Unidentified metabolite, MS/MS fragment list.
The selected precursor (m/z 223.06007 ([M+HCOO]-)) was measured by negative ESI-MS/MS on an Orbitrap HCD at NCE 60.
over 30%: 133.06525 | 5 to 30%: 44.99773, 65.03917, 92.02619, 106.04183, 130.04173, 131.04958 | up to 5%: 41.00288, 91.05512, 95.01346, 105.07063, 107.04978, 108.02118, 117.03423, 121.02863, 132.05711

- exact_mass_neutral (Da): 178.0630
- Precursor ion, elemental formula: C11H11O5-
- Deduce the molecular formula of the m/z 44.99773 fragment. CHO2-
- Which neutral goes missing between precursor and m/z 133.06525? C2H2O4
- Neutral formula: C10H10O3
- Predicted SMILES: O=C(O)C1CC1c1cccc(O)c1
- Library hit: 2-(3-hydroxyphenyl)cyclopropane-1-carboxylic acid
